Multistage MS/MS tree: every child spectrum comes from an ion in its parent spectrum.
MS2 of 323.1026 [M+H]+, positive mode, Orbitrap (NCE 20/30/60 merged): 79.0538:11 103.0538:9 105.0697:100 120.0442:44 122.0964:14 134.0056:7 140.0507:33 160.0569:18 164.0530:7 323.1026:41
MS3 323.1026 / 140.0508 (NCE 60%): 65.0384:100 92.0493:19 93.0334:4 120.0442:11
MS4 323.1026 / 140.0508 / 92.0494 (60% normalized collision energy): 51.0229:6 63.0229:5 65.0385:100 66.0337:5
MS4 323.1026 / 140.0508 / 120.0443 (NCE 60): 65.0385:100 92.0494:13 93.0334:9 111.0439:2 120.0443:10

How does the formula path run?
C16H17F2N2OS+, minus C9H10FNS gives C7H7FNO+, minus CHFO gives C6H6N+
C16H17F2N2OS+, minus C9H10FNS gives C7H7FNO+, minus FH gives C7H6NO+
formula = C16H16F2N2OS
smiles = FC(F)Oc1ccccc1NC(=S)NCCc1ccccc1
